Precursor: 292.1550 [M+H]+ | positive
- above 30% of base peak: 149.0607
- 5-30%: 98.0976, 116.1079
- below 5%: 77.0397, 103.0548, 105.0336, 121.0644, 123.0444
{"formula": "C16H21NO4", "fragments": "149.0607 C9H9O2+; 123.0444 C7H7O2+; 121.0644 C8H9O+; 116.1079 C6H14NO+; 98.0976 C6H12N+", "diagnostic_ions": "77.0397 = phenyl", "smiles": "O=C(Cc1ccc2c(c1)OCCO2)N1CCC(CO)CC1", "name": "2-(2,3-dihydro-1,4-benzodioxin-6-yl)-1-[4-(hydroxymethyl)piperidin-1-yl]ethan-1-one", "instrument": "Bruker timsTOF Pro 2", "collision_energy": "40 eV", "ccs": "170.3"}
